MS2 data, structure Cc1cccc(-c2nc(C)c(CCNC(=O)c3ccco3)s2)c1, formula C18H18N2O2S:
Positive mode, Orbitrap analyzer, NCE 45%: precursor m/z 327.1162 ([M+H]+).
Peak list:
65.0383: 7; 95.0124: 14 (C5H3O2+); 99.0260: 19; 203.0764: 9 (C12H13NS+); 216.0843: 100 (C13H14NS+)
